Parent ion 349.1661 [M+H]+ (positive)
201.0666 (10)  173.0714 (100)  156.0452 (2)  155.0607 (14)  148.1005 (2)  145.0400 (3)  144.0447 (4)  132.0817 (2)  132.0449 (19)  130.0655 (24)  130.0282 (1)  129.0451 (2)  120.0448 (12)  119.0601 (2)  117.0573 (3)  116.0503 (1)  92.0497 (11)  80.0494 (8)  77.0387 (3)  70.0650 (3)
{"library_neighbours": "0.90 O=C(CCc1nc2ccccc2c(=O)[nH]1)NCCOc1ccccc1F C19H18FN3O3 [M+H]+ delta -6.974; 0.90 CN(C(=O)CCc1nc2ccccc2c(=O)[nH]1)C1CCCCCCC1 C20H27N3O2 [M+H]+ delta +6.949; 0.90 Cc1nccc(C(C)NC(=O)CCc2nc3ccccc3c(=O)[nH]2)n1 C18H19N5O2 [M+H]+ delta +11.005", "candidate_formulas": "C11H22FN8O2P (+0.2 ppm), C20H20N4O2 (+0.6 ppm), C14H26Cl2N6 (-2.2 ppm), C19H24O6 (+4.4 ppm), C15H18F2N8 (-9.8 ppm); 62 CHNOPSFCl formulas within 10 ppm", "formula": "C20H20N4O2", "fragments": "201.0666 C11H9N2O2+, 173.0714 C10H9N2O+, 155.0607 C10H7N2+, 144.0447 C9H6NO+, 132.0449 C8H6NO+, 130.0655 C9H8N+, 92.0497 C6H6N+, 80.0494 C5H6N+", "rdbe": "13", "groups": "amide; benzene ring; pyridine; pyrrolidine; pyrimidine", "smiles": "C(=O)(CCc1nc2ccccc2c(=O)[nH]1)N1CCCC1c1ccncc1", "instrument": "Bruker timsTOF Pro 2", "collision_energy": "60 eV", "ccs": "178.6"}
